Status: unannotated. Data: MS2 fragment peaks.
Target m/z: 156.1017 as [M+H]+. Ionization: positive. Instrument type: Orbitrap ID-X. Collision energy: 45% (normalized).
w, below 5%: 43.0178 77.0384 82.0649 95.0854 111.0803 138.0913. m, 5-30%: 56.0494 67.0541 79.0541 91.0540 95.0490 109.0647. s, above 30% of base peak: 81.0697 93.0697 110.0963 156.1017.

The [M+H]+ assignment implies a neutral mass of 156.1017 - 1.0073 = 155.0944 Da.
The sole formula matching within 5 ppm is C8H13NO2, at -1.3 ppm with RDBE 3.
Can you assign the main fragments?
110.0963 C7H12N+, loss of formic acid (or H2O + CO) (CH2O2)
109.0647 C7H9O+, loss of CH5NO
95.0490 C6H7O+, loss of C2H7NO
93.0697 C7H9+, loss of CH5NO2
91.0540 C7H7+, loss of CH7NO2
81.0697 C6H9+, loss of C2H5NO2
79.0541 C6H7+, loss of C2H7NO2
67.0541 C5H7+, loss of C3H7NO2
56.0494 C3H6N+, loss of C5H8O2
Give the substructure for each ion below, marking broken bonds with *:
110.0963 *C12CCC(CC1)NC2
Formula C8H13NO2 - structure O=C(O)C12CCC(CC1)NC2.
